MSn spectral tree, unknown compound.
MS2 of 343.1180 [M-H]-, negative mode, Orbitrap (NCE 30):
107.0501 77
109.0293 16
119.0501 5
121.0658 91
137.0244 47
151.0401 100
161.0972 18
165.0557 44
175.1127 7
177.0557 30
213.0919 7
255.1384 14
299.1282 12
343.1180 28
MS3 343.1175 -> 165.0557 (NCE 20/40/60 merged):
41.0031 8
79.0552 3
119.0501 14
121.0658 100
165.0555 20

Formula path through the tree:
C19H19O6- -(C10H10O3)-> C9H9O3-
- MolecularFormula: C19H20O6
- Best-matching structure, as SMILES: CC1CC2(O)OC(=O)C3=C2C(CCC3)C12CC(c1ccoc1)OC2=O
